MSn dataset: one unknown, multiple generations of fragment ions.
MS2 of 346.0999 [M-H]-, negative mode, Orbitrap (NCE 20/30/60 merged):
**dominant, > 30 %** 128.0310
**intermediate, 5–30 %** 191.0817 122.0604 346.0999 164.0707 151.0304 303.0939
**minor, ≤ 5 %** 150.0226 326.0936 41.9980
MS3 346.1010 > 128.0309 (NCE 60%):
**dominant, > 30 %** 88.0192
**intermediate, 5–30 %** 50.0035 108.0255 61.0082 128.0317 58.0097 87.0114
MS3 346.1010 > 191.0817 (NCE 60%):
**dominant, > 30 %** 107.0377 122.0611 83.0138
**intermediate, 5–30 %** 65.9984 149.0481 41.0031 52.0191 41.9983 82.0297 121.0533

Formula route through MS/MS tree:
C17H14F2N3O3- -(C11H10N2O3)-> C6H4F2N-
C17H14F2N3O3- -(C7H3F2NO)-> C10H11N2O2-
Formula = C17H15F2N3O3
Smiles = Cc1noc(C)c1-c1ccc(CNC(=O)Nc2c(F)cccc2F)o1
